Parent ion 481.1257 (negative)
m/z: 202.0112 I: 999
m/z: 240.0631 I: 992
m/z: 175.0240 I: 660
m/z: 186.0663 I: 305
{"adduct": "[M+Cl]-", "candidate_formulas": "C22H21F3N4O3 (-0.6 ppm), C13H27ClF4N4O6 (+1.7 ppm), C19H28ClFN4O3S (+1.9 ppm), C25H20F2N4O2 (+1.9 ppm), C15H18F4N10O2 (+2.8 ppm); 120 CHNOPSFCl formulas within 5 ppm", "formula": "C22H21F3N4O3", "smiles": "COc1ccc(C(F)(F)F)cc1NC(=O)C1CCCN(c2ccc(-c3ccco3)nn2)C1", "instrument": "Orbitrap ID-X", "collision_energy": "60% (normalized)"}
